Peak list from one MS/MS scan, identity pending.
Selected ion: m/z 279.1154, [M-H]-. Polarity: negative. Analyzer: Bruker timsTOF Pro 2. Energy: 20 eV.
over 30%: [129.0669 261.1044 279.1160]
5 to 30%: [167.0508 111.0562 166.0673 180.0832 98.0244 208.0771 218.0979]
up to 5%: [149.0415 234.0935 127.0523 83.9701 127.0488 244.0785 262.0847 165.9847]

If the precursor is [M-H]-, then M = 279.1154 + 1.0073 = 280.1227 Da.
25 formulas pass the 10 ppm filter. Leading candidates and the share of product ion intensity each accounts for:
C14H17FN2O3 +1.3 ppm, 83%
C8H18FN6O2P +5.0 ppm, 75%
C17H16N2O2 +5.4 ppm, 58%
C7H14F2N8O2 +6.8 ppm, 68%
C9H20N4O4S +7.7 ppm, 56%
Best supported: C14H17FN2O3, mass error +1.3 ppm, RDBE 7.
So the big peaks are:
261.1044 C14H14FN2O2-, loss of water (H2O)
218.0979 C13H13FNO-, loss of CH3NO2
208.0771 C14H10NO-, loss of FH6NO2
180.0832 C10H11FNO-, loss of C4H5NO2
166.0673 C9H9FNO-, loss of C5H7NO2
149.0415 C9H6FO-, loss of C5H10N2O2
129.0669 C5H9N2O2-, loss of C9H7FO
111.0562 C5H7N2O-, loss of C9H9FO2
98.0244 C4H4NO2-, loss of C10H12FNO
The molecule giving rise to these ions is NC(=O)C1CC(O)CN1C(=O)CCc1ccc(F)cc1 (C14H17FN2O3).
